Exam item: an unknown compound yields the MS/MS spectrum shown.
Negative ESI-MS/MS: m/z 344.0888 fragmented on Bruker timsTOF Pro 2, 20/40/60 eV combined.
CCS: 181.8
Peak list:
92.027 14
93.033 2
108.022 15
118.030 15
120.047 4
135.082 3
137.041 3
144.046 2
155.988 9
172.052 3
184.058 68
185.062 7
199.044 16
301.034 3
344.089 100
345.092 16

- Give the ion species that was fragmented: [M-H]-
- Looking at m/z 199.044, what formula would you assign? C9H11O3S-
- The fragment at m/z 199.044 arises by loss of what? C5H5F2N3
- Give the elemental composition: C14H17F2N3O3S
- Give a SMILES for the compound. n1cc(NS(=O)(=O)c2ccc(OC(C)C)cc2)cn1CC(F)F
